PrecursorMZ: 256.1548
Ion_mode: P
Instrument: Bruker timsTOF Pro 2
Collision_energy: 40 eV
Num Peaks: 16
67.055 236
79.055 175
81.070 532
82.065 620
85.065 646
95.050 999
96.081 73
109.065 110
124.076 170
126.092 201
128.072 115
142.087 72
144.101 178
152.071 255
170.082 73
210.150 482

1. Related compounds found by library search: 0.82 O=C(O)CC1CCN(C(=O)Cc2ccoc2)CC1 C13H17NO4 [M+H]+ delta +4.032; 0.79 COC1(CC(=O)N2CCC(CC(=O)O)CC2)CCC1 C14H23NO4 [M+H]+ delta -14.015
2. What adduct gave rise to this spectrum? [M+H]+
3. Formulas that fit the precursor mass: C13H21NO4 (+1.8 ppm), C11H23F2NOS (+2.7 ppm), C7H22N5O3P (+5.9 ppm); 8 CHNOPSFCl formulas within 10 ppm
4. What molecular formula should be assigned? C13H21NO4
5. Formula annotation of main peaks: 210.150 C12H20NO2+; 95.050 C6H7O+; 85.065 C5H9O+; 82.065 C5H8N+; 81.070 C6H9+
6. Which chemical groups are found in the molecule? carboxylic acid, amide, alcohol, piperidine
7. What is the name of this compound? 2-[1-(1-hydroxycyclopentanecarbonyl)piperidin-4-yl]acetic acid
8. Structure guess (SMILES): C1(CC(=O)O)CCN(C(=O)C2(O)CCCC2)CC1
